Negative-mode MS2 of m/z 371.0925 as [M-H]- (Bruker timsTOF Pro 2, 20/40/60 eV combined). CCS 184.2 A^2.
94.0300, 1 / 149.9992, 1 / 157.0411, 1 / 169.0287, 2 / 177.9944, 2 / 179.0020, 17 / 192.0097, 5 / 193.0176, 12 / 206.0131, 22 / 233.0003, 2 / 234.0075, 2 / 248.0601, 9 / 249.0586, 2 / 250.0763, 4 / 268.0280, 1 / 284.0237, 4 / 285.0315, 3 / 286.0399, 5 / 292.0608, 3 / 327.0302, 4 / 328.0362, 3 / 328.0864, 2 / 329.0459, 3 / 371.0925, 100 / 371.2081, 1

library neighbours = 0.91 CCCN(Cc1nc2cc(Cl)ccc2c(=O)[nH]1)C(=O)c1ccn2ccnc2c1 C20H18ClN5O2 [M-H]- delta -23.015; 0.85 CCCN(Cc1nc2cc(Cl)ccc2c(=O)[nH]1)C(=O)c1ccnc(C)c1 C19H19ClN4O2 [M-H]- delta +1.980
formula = C18H17ClN4O3
precursor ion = C18H16ClN4O3-
groups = amide; benzene ring; pyridine; pyrimidine; aryl chloride
smiles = CCCN(Cc1nc2cc(Cl)ccc2c(=O)[nH]1)C(=O)c1cc[nH]c(=O)c1
